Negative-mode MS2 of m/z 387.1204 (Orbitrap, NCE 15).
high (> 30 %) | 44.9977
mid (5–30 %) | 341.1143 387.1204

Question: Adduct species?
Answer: [M+HCOO]-
Question: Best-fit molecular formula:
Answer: C13H21F3N2O3S
Question: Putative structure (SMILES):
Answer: CC(C)NC(=O)CN1CC2C(C(F)(F)F)(CCCS2(=O)=O)C1
